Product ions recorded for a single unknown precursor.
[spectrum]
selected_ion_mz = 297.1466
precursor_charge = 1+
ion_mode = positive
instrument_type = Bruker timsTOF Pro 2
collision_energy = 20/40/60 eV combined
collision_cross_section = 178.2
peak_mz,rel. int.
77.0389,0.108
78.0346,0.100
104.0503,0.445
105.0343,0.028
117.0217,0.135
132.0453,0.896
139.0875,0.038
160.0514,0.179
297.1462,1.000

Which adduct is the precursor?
[M+H]+
What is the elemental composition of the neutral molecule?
C15H16N6O
Resolved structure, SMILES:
Cn1nc(C2CC2)cc1NC(=O)c1ccc2c(c1)nnn2C
